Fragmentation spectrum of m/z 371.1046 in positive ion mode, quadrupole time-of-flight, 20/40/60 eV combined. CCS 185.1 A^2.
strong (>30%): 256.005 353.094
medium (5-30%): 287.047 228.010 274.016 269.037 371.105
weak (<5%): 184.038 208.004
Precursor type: [M+H]+
Which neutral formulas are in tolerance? C20H19O5P (+0.8 ppm), C17H17F3N2O2S (+2.8 ppm), C13H24Cl2N4O2S (-6.4 ppm); 142 CHNOPSFCl formulas within 10 ppm
From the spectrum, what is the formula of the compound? C17H17F3N2O2S
MS2 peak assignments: 353.094 C17H16F3N2OS+; 287.047 C12H10F3N2OS+; 269.037 C12H8F3N2S+; 256.005 C11H5F3NOS+; 228.010 C10H5F3NS+
What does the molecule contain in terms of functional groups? amide, alcohol, benzene ring, thiazole, trifluoromethyl
Putative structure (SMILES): CN(CC1(CO)CC1)C(=O)c1csc(-c2cccc(C(F)(F)F)c2)n1
